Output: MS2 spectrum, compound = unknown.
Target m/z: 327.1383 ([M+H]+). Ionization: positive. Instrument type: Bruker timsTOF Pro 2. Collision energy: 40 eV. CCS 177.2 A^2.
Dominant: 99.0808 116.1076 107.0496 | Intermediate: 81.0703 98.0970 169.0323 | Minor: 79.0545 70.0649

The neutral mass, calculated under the [M+H]+ assumption, is 327.1383 - 1.0073 = 326.1310 Da.
Of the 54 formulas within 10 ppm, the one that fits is C15H22N2O4S (+3.1 ppm, RDBE 6).
Peak-by-peak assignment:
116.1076 C6H14NO+, loss of C9H9NO3S
107.0496 C7H7O+, loss of C8H16N2O3S
99.0808 C6H11O+, loss of C9H12N2O3S
98.0970 C6H12N+, loss of C9H11NO4S
81.0703 C6H9+, loss of C9H14N2O4S
It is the C15H22N2O4S compound drawn as CC(NC(=O)NCc1ccc(S(C)(=O)=O)cc1)C1CCCO1.
